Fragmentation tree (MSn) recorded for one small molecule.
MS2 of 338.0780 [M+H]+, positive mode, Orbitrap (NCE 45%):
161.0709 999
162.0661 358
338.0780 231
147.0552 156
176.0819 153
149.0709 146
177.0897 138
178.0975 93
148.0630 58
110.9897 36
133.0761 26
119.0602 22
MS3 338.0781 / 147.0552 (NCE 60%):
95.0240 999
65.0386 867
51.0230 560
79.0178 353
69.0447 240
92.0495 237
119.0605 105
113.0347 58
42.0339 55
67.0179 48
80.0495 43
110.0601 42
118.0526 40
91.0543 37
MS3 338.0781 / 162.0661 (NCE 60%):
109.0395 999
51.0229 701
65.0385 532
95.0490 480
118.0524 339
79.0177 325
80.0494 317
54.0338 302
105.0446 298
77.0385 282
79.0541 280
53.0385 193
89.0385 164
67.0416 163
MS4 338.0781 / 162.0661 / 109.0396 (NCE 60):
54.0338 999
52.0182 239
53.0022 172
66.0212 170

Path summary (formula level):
C12H15F3N3O3S+, minus C4H8F3NO2S gives C8H7N2O+
C12H15F3N3O3S+, minus C4H7F3O2S gives C8H8N3O+, minus C3H3N gives C5H5N2O+
Formula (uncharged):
C12H14F3N3O3S
Enter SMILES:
Cn1nccc1-c1ccc(CNS(=O)(=O)CCC(F)(F)F)o1
